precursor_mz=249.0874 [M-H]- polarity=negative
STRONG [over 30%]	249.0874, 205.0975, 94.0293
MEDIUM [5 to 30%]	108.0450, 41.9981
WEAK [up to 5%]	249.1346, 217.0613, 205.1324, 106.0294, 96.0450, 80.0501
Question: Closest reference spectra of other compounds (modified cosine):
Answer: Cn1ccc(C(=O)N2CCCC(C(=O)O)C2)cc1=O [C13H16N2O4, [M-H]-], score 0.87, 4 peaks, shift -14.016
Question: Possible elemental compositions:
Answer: C10H16F2N2OS (-1.9 ppm), C7H14F4N2O3 (+2.5 ppm), C13H15FN2S (+2.7 ppm), C12H14N2O4 (-2.7 ppm), C12H17ClF2O (+4.3 ppm); 7 CHNOPSFCl formulas within 5 ppm
Question: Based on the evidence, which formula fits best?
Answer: C12H14N2O4
Question: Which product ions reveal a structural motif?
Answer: 41.9981 = cyanate
Question: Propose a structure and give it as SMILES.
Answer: COc1ncccc1C(=O)N1CCC(C(=O)O)C1
Question: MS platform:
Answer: Orbitrap ID-X
Question: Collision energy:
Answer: NCE 20/30/60 merged
